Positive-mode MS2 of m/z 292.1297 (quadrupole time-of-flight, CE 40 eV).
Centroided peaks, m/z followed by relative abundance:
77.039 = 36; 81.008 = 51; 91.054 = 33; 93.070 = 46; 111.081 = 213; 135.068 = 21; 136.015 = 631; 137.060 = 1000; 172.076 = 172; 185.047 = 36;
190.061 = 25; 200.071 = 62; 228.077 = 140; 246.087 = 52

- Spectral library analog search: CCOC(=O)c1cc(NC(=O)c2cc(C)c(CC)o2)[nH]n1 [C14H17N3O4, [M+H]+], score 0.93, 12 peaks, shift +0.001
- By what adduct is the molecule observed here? [M+H]+
- Possible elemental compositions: C14H17N3O4 (+1.8 ppm), C11H21ClF3NO2 (+3.9 ppm), C12H22NO5P (-3.9 ppm), C12H22FN3S2 (-5.1 ppm), C8H18N7O3P (+5.3 ppm); 24 CHNOPSFCl formulas within 10 ppm
- Which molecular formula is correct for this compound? C14H17N3O4
- State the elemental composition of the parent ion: C14H18N3O4+
- Tentative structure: CCOC(=O)c1cc(NC(=O)c2oc(CC)cc2C)[nH]n1
